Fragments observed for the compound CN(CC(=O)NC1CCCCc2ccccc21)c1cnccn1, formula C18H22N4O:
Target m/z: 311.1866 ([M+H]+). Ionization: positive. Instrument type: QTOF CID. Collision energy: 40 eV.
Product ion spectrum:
strong (>30%): 117.070 122.072 145.102 150.067
medium (5-30%): 81.045 91.055 95.061 105.070 108.056 123.056 124.087 130.078 143.086 167.093
weak (<5%): 93.045 94.053 109.064 115.054 129.070 311.185
Ion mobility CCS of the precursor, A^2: 171.2
